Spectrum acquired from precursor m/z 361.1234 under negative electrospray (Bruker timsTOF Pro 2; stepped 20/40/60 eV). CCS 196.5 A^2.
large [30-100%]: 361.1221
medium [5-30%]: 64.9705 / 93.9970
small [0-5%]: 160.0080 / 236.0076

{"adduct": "[M-H]-", "neutral_mass": "362.1300", "precursor_ion": "C18H21N2O4S-", "formula": "C18H22N2O4S", "groups": "amide, sulfonamide, benzene ring, furan", "smiles": "CNS(=O)(=O)c1cc(C(=O)NC2(c3cccc(C)c3)CCCC2)co1"}
